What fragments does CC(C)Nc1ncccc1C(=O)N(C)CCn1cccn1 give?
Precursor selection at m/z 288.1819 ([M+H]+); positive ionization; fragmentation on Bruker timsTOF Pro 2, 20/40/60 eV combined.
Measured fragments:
78.035:2, 93.046:12, 103.030:2, 104.050:5, 118.066:2,
121.040:15, 123.056:5, 144.069:2, 145.077:86, 163.088:100,
178.098:6, 220.145:12, 246.136:3, 288.183:23
CCS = 163.1
